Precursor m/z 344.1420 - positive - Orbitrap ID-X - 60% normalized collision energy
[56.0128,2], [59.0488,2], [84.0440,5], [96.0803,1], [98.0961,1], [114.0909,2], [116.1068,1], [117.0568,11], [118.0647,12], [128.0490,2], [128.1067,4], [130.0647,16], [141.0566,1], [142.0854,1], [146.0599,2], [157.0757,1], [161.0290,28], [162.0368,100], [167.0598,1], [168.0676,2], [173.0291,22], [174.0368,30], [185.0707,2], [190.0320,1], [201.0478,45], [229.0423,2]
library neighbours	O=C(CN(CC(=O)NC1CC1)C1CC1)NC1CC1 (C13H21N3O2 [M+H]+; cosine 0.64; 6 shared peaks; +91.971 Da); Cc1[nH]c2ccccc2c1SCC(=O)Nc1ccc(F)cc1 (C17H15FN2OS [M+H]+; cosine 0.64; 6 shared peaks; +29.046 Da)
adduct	[M+H]+
candidate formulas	C18H21N3O2S (-2.1 ppm), C18H18F5N (-3.5 ppm), C13H24F2NO5P (-3.8 ppm); 32 CHNOPSFCl formulas within 5 ppm
formula	C18H21N3O2S
fragments	201.0478 C11H9N2S+, 174.0368 C10H8NS+, 173.0291 C10H7NS+, 162.0368 C9H8NS+, 161.0290 C9H7NS+, 130.0647 C9H8N+, 118.0647 C8H8N+, 117.0568 C8H7N+
smiles	C(C#N)Sc1cn(CC(=O)N2CC(C)OC(C)C2)c2ccccc12
